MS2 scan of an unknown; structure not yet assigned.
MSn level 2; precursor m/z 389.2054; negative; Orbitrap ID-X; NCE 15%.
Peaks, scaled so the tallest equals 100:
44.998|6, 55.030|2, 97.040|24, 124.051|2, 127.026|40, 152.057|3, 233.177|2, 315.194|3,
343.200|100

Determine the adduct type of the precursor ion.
[M+HCOO]-
Q: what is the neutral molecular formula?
C16H24N8O
Structural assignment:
Cc1nc(C2CCN(C)CC2)c2n1CCN(C(=O)Cn1cnnn1)C2
